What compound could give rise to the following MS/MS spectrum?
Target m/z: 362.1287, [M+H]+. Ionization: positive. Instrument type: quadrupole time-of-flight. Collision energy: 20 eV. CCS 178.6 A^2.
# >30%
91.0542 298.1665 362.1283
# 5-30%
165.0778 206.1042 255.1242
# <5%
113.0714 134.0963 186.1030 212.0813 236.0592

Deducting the [M+H]+ adduct from the precursor gives 362.1287 - 1.0073 = 361.1214 Da.
With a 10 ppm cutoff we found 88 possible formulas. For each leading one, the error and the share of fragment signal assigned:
C16H19N5O3S +1.6 ppm, 100%
C13H20FN5O4S -1.6 ppm, 100%
C14H24N3O4PS -3.0 ppm, 99%
C12H23F3N3O2PS +3.8 ppm, 99%
C10H20N9O2PS +4.4 ppm, 100%
Coverage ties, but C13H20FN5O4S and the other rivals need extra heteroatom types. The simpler C16H19N5O3S is right (+1.6 ppm; RDBE 10).
The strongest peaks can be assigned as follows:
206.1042 C9H12N5O+, loss of C7H8O2S
165.0778 C7H9N4O+, loss of C9H11NO2S
113.0714 C5H9N2O+, loss of C11H11N3O2S
91.0542 C7H7+, loss of C9H13N5O3S; benzyl/tropylium
Here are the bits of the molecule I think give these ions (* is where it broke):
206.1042 *N1CCN(C(=O)c2nccnc2N)CC1
113.0714 *C(=O)N1CCN(*)CC1
91.0542 *Cc1ccccc1
ID: Nc1nccnc1C(=O)N1CCN(S(=O)(=O)Cc2ccccc2)CC1  FORMULA: C16H19N5O3S
